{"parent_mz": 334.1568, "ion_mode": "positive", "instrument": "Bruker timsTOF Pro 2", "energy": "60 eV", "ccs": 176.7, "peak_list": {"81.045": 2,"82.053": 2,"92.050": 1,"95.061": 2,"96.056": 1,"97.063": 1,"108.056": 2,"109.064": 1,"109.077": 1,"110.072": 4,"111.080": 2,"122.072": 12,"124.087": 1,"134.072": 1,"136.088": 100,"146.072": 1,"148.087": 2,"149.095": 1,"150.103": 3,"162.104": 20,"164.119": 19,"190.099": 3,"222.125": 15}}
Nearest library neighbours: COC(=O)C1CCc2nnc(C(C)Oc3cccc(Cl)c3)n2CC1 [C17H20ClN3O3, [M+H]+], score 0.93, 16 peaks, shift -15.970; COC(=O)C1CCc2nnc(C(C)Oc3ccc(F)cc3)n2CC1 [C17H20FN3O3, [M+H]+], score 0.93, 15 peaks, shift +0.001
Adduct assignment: [M+H]+
Molecular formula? C17H20FN3O3
Peak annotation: 122.072 C6H8N3+; 110.072 C5H8N3+
Compound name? methyl 3-[1-(2-fluorophenoxy)ethyl]-5H,6H,7H,8H,9H-[1,2,4]triazolo[4,3-a]azepine-7-carboxylate
Q: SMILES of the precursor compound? COC(=O)C1CCc2nnc(C(C)Oc3ccccc3F)n2CC1
